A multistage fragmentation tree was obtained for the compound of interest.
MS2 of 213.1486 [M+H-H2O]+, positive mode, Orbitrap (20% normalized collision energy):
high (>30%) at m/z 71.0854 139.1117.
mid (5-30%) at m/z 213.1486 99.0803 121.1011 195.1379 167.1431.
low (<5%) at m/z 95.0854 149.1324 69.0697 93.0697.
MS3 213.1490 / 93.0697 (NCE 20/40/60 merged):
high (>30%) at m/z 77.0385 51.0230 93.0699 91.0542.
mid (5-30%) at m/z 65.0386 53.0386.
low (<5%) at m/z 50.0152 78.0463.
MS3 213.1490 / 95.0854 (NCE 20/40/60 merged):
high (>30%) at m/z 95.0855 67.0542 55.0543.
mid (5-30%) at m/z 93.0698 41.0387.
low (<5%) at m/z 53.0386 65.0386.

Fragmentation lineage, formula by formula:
C12H21O3+, minus C5H12O3 gives C7H9+
C12H21O3+, minus C5H10O3 gives C7H11+
Formula	C12H22O4
Smiles	C(C)(C(=O)O)C1CCC(C(C)C(O)CC)O1
